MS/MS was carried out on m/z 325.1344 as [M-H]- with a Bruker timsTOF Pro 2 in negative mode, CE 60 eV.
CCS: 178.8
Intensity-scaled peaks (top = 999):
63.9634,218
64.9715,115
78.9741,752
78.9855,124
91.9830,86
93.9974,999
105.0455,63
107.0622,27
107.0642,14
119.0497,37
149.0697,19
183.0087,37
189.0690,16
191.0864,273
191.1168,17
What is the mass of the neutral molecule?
326.1413
Composition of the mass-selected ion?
C14H21N4O3S-
Suggest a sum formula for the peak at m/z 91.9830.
CH2NO2S-
Chemical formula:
C14H22N4O3S
rdbe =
6
Substructure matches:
amide, sulfonamide, piperidine, pyrazole
Canonical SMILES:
CS(=O)(=O)NCC1CCN(C(=O)c2n[nH]c3c2CCC3)CC1
